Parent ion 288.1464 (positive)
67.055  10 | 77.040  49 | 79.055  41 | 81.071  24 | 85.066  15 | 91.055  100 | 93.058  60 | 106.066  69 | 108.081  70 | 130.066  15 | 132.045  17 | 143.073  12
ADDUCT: [M+H]+
FORMULA: C14H17N5O2
FRAGMENTS: 132.045 C8H6NO+, 108.081 C7H10N+, 106.066 C7H8N+, 93.058 C6H7N+, 91.055 C7H7+, 81.071 C6H9+, 79.055 C6H7+, 77.040 C6H5+
DIAGNOSTIC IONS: 91.055 = benzyl/tropylium, 77.040 = phenyl
RDBE: 9
SMILES: CC1CCC(C(=O)Nc2cccc(Cc3nn[nH]n3)c2)O1
INSTRUMENT: Bruker timsTOF Pro 2
COLLISION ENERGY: 60 eV
CCS: 168.4
